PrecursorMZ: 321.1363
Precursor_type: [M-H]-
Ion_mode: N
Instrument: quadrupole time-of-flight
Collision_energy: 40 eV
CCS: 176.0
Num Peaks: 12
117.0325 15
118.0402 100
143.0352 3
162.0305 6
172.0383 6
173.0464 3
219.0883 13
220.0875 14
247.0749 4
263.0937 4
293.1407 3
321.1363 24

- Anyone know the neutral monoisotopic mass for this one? 322.1430
- What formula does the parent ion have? C18H17N4O2-
- Fragmentation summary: 263.0937 C15H11N4O-, 219.0883 C10H11N4O2-, 118.0402 C6H4N3-
- Can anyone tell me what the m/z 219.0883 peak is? C10H11N4O2-
- Name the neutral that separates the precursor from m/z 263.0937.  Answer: C3H6O
- Anyone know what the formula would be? C18H18N4O2
- Sum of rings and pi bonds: 12
- Which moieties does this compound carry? amide; benzene ring; pyridine; imidazole
- Which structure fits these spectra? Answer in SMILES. O=C(c1ccc2nc[nH]c2n1)N1CCCOC(c2ccccc2)C1
- Identify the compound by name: 4-{3H-imidazo[4,5-b]pyridine-5-carbonyl}-2-phenyl-1,4-oxazepane
